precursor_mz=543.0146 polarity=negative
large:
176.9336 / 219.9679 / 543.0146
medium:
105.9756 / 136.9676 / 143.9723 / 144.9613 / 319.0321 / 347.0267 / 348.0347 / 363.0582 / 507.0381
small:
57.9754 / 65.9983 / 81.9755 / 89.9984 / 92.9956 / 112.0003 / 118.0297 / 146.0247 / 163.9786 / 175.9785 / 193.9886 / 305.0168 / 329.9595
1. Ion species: [M-H]-
2. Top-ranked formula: C23H17Cl2F3N2O4S
3. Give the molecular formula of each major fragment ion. 507.0381 C23H15ClF3N2O4S-, 219.9679 C7HF3NO2S-, 176.9336 C6H3Cl2S-, 175.9785 C6HF3NS-, 144.9613 C6H3Cl2-
4. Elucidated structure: c1(OC)cc2c(cc1OC)CN(C(=O)c1c(Sc3c(Cl)cccc3Cl)cc(C(F)(F)F)[nH]c1=O)C2
5. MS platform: Orbitrap ID-X, MSn scans merged into one pseudo-MS2
6. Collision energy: stepped or merged NCE 20/30/40/60
